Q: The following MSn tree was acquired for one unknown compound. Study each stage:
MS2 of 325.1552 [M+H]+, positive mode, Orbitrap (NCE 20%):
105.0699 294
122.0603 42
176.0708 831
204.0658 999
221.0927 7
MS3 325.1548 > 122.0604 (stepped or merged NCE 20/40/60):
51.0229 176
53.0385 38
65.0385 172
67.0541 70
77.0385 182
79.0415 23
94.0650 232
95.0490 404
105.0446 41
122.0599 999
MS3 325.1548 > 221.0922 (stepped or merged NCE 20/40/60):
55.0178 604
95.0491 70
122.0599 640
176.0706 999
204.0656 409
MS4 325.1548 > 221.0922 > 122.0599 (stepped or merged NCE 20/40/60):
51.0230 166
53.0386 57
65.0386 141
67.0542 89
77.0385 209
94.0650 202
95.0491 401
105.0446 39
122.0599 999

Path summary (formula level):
C19H21N2O3+ -(C12H13NO2)-> C7H8NO+
C19H21N2O3+ -(C8H8)-> C11H13N2O3+ -(C4H5NO2)-> C7H8NO+
Q: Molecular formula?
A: C19H20N2O3
Q: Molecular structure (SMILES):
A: CC(NC(=O)CN1C(=O)CCOc2ccccc21)c1ccccc1
